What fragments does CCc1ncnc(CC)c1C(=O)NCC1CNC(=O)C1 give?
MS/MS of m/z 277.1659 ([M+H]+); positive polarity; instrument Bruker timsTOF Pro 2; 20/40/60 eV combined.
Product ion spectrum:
80.0501 | 30 C5H6N+; 81.0342 | 32 C5H5O+; 91.0547 | 37; 93.0577 | 56 C6H7N+
108.0811 | 42; 119.0608 | 31 C7H7N2+; 120.0685 | 142 C7H8N2+; 135.0921 | 239 C8H11N2+
163.0872 | 999 C9H11N2O+; 277.1665 | 226 C14H21N4O2+
Collision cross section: 164.1
